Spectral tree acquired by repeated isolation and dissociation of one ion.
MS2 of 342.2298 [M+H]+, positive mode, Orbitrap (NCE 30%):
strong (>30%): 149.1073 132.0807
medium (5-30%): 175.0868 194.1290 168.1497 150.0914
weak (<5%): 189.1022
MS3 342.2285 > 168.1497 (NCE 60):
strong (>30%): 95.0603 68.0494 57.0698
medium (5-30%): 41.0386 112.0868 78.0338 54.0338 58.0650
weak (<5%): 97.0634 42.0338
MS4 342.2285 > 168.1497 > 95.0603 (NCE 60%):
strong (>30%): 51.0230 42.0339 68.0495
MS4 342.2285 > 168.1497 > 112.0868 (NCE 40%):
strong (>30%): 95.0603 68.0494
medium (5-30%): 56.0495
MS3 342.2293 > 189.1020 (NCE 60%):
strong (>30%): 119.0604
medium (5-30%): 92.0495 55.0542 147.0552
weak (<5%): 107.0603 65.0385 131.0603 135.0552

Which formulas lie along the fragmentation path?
C19H28N5O+ -(C10H10N2O)-> C9H18N3+ -(C4H11N)-> C5H7N2+
C19H28N5O+ -(C10H10N2O)-> C9H18N3+ -(C4H8)-> C5H10N3+
Elemental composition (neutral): C19H27N5O
Structure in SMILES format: CCc1c(NC(=O)NC2CCCc3cccnc32)cnn1CC(C)C
